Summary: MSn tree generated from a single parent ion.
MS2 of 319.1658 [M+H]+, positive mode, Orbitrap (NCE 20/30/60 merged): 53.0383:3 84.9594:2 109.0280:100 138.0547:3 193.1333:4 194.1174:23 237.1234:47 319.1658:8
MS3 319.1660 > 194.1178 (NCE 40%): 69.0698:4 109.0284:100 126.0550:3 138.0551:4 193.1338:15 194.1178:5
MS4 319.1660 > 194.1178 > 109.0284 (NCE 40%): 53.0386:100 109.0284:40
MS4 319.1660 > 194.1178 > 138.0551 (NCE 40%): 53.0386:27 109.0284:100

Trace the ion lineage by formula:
C17H23N2O4+ -(C6H7NO2)-> C11H16NO2+ -(C5H11N)-> C6H5O2+
C17H23N2O4+ -(C6H7NO2)-> C11H16NO2+ -(C4H8)-> C7H8NO2+
- Elemental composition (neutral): C17H22N2O4
- Report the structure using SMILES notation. c1cc(C(=O)NCC(C)(C)CNC(=O)c2ccc(C)o2)oc1C
